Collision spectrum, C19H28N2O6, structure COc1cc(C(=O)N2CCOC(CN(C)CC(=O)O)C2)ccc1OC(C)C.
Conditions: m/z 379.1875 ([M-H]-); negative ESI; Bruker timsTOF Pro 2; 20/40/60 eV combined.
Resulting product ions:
m/z (Th), Relative, Annotation
107.014, 2.5, C6H3O2-
122.037, 5.5, C7H6O2-
165.092, 3.8, C10H13O2-
178.051, 7.9, C9H8NO3-
179.059, 5.6, C9H9NO3-
190.051, 3.9, C10H8NO3-
204.067, 7.0, C11H10NO3-
234.077, 8.5, C12H12NO4-
250.108, 4.1, C13H16NO4-
252.124, 12.5, C13H18NO4-
262.097, 2.6, C13H14N2O4-
263.103, 2.4, C13H15N2O4-
276.111, 3.9, C14H16N2O4-
277.119, 19.2, C14H17N2O4-
305.116, 2.6, C15H17N2O5-
319.166, 33.5, C17H23N2O4-
336.132, 21.5, C16H20N2O6-
337.140, 19.4, C16H21N2O6-
347.161, 9.7, C18H23N2O5-
379.187, 100.0, C19H27N2O6-
CCS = 199.8
